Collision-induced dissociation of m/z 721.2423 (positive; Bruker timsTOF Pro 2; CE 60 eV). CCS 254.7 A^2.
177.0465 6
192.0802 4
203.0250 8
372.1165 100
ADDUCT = [2M+Na]+
FORMULA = C17H20FN3O2S
FRAGMENTS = 203.0250 C8H8N2NaOS+
SMILES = CC(COc1cccc(F)c1)NC(=O)NC(c1nccs1)C1CC1
